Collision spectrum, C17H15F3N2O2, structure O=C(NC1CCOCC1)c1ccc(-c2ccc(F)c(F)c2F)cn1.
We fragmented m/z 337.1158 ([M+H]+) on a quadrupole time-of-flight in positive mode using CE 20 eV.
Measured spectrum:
(85.0656,41) "C5H9O+";
(208.0377,59) "C11H5F3N+";
(235.0490,91);
(236.0335,227) "C12H5F3NO+";
(253.0588,645) "C12H8F3N2O+";
(254.0565,106);
(265.0589,379) "C13H8F3N2O+";
(337.1161,999) "C17H16F3N2O2+"
Collision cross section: 181.0
